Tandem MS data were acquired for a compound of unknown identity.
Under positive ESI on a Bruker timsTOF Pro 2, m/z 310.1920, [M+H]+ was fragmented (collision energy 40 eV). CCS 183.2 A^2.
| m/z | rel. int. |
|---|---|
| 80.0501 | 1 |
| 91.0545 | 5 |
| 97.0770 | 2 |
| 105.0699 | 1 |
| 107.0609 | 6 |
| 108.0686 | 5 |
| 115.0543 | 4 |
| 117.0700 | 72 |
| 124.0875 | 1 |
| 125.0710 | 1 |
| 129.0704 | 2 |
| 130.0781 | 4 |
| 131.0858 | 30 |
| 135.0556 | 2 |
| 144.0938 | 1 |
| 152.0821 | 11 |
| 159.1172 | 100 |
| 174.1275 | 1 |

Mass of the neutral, [M+H]+ basis: 310.1920 - 1.0073 = 309.1847 Da
Considering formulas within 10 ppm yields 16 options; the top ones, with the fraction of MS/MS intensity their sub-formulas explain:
C16H24FN3O2 -1.7 ppm, 99%
C19H23N3O +2.0 ppm, 99%
C12H20FN9 +7.0 ppm, 94%
C16H27N3OS -8.9 ppm, 99%
Coverage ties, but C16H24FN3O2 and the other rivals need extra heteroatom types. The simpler C19H23N3O is right (+2.0 ppm; RDBE 10).
Which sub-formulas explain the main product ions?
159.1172 C12H15+, loss of C7H9N3O
152.0821 C7H10N3O+, loss of C12H14
131.0858 C10H11+, loss of C9H13N3O
117.0700 C9H9+, loss of C10H15N3O
108.0686 C6H8N2+, loss of C13H16NO
107.0609 C6H7N2+, loss of C13H17NO
91.0545 C7H7+, loss of C12H17N3O; benzyl/tropylium
Bond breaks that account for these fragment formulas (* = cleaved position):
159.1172 *C(C)c1ccc2c(c1)CCCC2
152.0821 *NC(=O)C(C)c1cncnc1
131.0858 *c1ccc2c(c1)CCCC2
108.0686 *C(C)c1cncnc1
It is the C19H23N3O compound drawn as CC(NC(=O)C(C)c1cncnc1)c1ccc2c(c1)CCCC2.
Exact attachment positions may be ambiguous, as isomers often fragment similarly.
